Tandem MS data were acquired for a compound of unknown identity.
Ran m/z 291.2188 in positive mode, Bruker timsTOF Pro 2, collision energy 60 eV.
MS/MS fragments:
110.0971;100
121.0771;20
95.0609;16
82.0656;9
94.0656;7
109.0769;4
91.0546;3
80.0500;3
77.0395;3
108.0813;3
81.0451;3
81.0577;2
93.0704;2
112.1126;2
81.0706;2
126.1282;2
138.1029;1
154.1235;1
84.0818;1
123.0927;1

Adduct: [M+H]+
Formula: C16H26N4O
Smiles: CC(CC(=O)N1CCCc2n[nH]cc2C1)C1CCCNC1
